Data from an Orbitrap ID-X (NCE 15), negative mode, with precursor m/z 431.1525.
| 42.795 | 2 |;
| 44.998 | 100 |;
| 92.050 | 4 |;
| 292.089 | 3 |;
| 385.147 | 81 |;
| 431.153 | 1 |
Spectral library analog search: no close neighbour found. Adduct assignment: [M+HCOO]-. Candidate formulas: C23H19FN4O (0.0 ppm), C15H21ClF2N8 (-0.7 ppm), C21H24FN2O2P (-4.3 ppm), C17H29F3O2S2 (-4.7 ppm); 57 CHNOPSFCl formulas within 5 ppm. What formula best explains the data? C23H19FN4O. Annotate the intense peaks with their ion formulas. 385.147 C23H18FN4O-; 92.050 C6H6N-. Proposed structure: O=C(Cc1cccnc1)NCc1cn(-c2ccccc2)nc1-c1ccc(F)cc1.
